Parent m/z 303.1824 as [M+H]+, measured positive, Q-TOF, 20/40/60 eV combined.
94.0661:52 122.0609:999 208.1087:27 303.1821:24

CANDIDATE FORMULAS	C8H24ClFN8O (+1.9 ppm), C14H27N2O3P (-2.7 ppm), C16H22N4O2 (+2.8 ppm), C11H23ClN8 (+5.6 ppm), C11H22F4N4O (+7.1 ppm); 17 CHNOPSFCl formulas within 10 ppm
FORMULA	C16H22N4O2
FRAGMENTS	122.0609 C7H8NO+, 94.0661 C6H8N+
GROUPS	amide; tertiary amine; piperazine
SMILES	Cc1cc(CN2CCN(C(=O)c3ccc(C)n3C)CC2)no1
